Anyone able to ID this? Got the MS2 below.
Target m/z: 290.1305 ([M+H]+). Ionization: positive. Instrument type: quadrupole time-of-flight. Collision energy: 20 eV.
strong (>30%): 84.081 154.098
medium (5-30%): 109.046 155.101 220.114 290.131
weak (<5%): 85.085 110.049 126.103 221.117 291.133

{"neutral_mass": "289.1227", "precursor_ion": "C15H17FN3O2+", "fragments": "220.114 C13H15FNO+; 126.103 C6H12N3+; 109.046 C7H6F+; 84.081 C5H10N+", "diagnostic_ions": "109.046 = fluorobenzyl, 84.081 = tetrahydropyridinium (piperidine type)", "formula": "C15H16FN3O2", "rdbe": "9", "groups": "amide, benzene ring, piperidine, aryl fluoride", "smiles": "O=C(Cc1cccc(F)c1)N1CCCCC1c1ncon1"}
